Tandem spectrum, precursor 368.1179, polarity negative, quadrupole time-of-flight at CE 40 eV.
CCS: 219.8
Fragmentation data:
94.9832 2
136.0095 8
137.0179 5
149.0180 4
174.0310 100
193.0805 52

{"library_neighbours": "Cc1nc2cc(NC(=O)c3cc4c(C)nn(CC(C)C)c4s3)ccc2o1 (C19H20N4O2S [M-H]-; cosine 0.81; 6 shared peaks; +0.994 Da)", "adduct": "[M-H]-", "candidate_formulas": "C18H19N5O2S (-2.1 ppm), C26H15N3 (-3.8 ppm), C9H22ClF2N5O6 (+6.8 ppm); 90 CHNOPSFCl formulas within 10 ppm", "formula": "C18H19N5O2S", "precursor_ion": "C18H18N5O2S-", "smiles": "c1cc(NC(=O)c2cc3c(C)nn(CC(C)C)c3s2)cc2[nH]c(=O)[nH]c12"}
